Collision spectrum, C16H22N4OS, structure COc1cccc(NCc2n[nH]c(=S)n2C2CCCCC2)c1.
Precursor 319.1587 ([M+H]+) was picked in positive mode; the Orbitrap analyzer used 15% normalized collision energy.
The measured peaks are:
**tall** 237.080 [C10H13N4OS+],319.158 [C16H23N4OS+]
**medium** 124.075 [C7H10NO+],136.076 [C8H10NO+],184.090 [C8H14N3S+],196.090 [C9H14N3S+]
**short** 102.012 [C2H4N3S+],116.028 [C3H6N3S+]
